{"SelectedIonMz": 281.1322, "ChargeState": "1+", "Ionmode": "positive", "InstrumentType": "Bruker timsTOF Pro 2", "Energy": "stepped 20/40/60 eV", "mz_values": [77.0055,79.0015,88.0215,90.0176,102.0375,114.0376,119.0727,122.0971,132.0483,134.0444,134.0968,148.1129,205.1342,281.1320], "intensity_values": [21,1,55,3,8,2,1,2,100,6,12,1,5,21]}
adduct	[M+H]+
neutral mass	280.1245
precursor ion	C14H21N2O2S+
fragments	132.0483 C5H10NOS+, 88.0215 C3H6NS+, 77.0055 C2H5OS+
formula	C14H20N2O2S
rdbe	6
groups	amide; tertiary amine; benzene ring
smiles	CCc1cccc(NC(=O)CN2CCS(=O)CC2)c1
name	N-(3-ethylphenyl)-2-(1-oxo-1lambda4-thiomorpholin-4-yl)acetamide
